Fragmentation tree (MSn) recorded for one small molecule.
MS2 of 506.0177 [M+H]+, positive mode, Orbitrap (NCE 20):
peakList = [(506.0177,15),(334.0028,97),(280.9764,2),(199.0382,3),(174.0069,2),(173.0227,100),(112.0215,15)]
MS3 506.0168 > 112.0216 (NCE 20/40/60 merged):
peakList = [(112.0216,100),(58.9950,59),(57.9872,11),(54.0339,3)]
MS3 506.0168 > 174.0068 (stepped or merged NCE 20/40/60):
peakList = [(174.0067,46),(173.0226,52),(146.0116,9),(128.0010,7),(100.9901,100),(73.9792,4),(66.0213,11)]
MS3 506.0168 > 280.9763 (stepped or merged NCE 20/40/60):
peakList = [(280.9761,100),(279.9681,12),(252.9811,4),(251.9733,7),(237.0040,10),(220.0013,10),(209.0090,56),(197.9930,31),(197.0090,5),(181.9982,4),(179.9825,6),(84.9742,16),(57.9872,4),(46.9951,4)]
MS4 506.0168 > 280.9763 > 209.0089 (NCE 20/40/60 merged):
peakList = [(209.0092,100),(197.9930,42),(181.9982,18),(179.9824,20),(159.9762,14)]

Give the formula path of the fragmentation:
C17H13Cl2F3N7O2S+ -(C12H7Cl2F3N6O2)-> C5H6NS+
1. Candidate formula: C17H12Cl2F3N7O2S
2. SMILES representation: c1nc(NC(=O)c2cnc(C(C)NC(=O)c3ncnc(N)c3Cl)s2)cc(C(F)(F)F)c1Cl
